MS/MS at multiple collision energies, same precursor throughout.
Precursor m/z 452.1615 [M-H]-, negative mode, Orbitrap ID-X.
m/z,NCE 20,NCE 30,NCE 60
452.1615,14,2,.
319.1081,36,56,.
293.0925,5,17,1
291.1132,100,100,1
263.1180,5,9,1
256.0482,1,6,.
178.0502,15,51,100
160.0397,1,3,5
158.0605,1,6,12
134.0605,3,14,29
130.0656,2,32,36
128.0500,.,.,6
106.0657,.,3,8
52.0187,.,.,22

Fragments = 319.1081 C19H15N2O3-, 293.0925 C17H13N2O3-, 291.1132 C18H15N2O2-, 158.0605 C10H8NO-, 134.0605 C8H8NO-, 130.0656 C9H8N-, 52.0187 C3H2N-
Formula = C27H23N3O4
Smiles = Cc1ccccc1NC(=O)C1CCc2ccccc2N1C(=O)c1ccc2c(c1)C(=O)N(C)C2=O
